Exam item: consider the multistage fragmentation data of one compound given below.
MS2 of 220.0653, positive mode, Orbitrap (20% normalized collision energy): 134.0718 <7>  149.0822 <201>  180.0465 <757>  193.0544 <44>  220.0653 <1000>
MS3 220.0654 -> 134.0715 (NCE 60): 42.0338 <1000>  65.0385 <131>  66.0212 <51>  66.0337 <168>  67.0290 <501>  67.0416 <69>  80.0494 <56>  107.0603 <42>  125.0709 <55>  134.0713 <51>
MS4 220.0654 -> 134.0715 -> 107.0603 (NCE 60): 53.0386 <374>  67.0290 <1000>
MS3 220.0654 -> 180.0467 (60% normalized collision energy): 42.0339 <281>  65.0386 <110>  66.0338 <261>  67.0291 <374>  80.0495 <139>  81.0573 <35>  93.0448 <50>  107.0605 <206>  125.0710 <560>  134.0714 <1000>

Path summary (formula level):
C9H10N5S+ -(C2H2N)-> C7H8N4S+
{"adduct": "[M+H]+", "formula": "C9H9N5S", "smiles": "Cc1cc(C)n2nc(SCC#N)nc2n1"}
